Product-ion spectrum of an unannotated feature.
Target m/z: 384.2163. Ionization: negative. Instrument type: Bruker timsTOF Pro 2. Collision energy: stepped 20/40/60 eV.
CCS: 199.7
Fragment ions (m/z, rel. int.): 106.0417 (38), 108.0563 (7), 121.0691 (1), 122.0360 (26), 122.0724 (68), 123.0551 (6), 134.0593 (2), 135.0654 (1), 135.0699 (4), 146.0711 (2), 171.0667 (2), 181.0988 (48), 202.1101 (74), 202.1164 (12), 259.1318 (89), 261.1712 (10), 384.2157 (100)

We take [M-H]-, so the intact neutral weighs 384.2163 + 1.0073 = 385.2236 Da.
With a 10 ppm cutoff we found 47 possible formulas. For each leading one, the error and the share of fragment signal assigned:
C16H36NO7P +1.7 ppm, 92%
C17H32N5O3P -1.8 ppm, 96%
C19H27N7O2 +2.5 ppm, 100%
C18H31N3O6 +5.9 ppm, 97%
Consensus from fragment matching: C19H27N7O2 (+2.5 ppm error, RDBE 10).
Annotated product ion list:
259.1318 C12H15N6O-, loss of C7H11NO
202.1101 C10H12N5-, loss of C9H14N2O2
181.0988 C9H13N2O2-, loss of C10H13N5
122.0724 C6H8N3-, loss of C13H18N4O2
106.0417 C5H4N3-, loss of C14H22N4O2
Everything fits Cc1cc(C)nc(-n2nc(C)cc2NC(=O)CNC2CCCCC2C(N)=O)n1, a C19H27N7O2 molecule.
